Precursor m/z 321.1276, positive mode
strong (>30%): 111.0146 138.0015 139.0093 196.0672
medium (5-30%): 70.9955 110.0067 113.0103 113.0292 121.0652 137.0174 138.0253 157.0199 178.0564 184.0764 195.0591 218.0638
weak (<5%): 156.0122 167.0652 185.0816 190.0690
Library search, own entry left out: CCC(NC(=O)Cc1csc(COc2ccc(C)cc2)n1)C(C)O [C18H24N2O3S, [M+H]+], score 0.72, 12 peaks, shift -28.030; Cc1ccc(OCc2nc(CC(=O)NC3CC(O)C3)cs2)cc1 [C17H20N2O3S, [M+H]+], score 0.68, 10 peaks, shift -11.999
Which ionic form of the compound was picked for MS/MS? [M+H]+
Neutral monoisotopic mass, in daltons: 320.1195
Give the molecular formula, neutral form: C16H20N2O3S
Tentative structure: Cc1ccc(OCc2nc(CC(=O)NCC(C)O)cs2)cc1
MS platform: Bruker timsTOF Pro 2
Energy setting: 40 eV
CCS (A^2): 182.2
